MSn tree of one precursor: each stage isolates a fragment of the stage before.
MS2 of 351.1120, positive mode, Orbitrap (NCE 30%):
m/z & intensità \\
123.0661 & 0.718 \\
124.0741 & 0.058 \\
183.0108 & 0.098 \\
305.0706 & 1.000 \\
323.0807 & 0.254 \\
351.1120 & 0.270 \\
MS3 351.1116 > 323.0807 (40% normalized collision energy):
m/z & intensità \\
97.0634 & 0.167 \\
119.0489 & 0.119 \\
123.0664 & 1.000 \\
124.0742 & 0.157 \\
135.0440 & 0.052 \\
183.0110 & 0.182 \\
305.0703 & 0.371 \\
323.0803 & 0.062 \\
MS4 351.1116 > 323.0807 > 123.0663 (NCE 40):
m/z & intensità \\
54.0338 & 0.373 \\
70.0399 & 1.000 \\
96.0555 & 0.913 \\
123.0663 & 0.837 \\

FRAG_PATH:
C15H19N4O4S+ -(C2H4)-> C13H15N4O4S+ -(C8H8O4S)-> C5H7N4+
Adduct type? [M+H]+. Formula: C15H18N4O4S. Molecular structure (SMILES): CCOC(=O)c1cc(S(=O)(=O)N2CCn3cnnc3C2)ccc1C.
